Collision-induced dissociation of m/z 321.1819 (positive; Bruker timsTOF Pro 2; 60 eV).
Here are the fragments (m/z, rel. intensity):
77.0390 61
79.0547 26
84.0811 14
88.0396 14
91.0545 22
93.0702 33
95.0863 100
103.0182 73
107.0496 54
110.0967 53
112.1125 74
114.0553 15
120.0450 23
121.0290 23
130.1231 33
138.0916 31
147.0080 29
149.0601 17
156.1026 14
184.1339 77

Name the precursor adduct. [M+H]+. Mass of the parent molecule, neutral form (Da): 320.1736. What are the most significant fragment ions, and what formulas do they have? 184.1339 C10H18NO2+; 112.1125 C7H14N+; 95.0863 C7H11+. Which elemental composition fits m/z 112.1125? C7H14N+. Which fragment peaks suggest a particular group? 77.0390 = phenyl. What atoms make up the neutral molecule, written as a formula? C17H24N2O4. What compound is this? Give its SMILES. c1cc(C(N)=O)ccc1OCCC(=O)N1CCCCC(CO)C1.
